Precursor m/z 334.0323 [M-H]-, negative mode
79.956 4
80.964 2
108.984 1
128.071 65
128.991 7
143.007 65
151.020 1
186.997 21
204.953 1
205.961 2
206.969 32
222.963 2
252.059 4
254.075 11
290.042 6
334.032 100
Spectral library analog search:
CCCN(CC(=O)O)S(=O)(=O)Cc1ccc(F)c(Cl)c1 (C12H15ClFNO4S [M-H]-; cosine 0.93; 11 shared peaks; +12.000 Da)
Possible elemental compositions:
C13H15ClFNO4S (+0.4 ppm), C10H13ClF3NO6 (+3.7 ppm), C9H8F3N7O2S (-4.9 ppm), C17H7ClFN5 (+6.5 ppm), C10H13N3O8S (-8.2 ppm); 96 CHNOPSFCl formulas within 10 ppm
Molecular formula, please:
C13H15ClFNO4S
Assign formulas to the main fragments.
290.042 C12H14ClFNO2S-; 206.969 C7H5ClFO2S-; 143.007 C7H5ClF-; 128.991 C6H3ClF-; 128.071 C6H10NO2-; 79.956 O3S-
Structural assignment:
C1(C(=O)O)CCCCN1S(=O)(=O)Cc1ccc(Cl)c(F)c1
Instrument:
Bruker timsTOF Pro 2
Collision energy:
20/40/60 eV combined
CCS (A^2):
169.2
